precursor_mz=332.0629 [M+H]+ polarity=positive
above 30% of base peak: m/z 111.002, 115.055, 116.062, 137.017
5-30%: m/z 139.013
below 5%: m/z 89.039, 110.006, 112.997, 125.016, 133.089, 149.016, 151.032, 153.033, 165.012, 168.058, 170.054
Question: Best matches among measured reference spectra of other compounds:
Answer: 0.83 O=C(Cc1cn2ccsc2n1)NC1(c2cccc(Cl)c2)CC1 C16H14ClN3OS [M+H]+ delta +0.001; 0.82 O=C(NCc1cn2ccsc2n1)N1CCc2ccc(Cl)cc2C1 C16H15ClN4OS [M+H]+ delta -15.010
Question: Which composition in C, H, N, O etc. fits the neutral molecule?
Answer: C16H14ClN3OS
Question: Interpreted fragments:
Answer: 137.017 C6H5N2S+; 116.062 C9H8+; 115.055 C9H7+
Question: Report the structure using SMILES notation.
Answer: C(=O)(Cc1cn2ccsc2n1)NC1(c2ccc(Cl)cc2)CC1
Question: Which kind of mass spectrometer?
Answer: Bruker timsTOF Pro 2
Question: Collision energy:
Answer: 60 eV
Question: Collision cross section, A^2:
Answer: 181.7
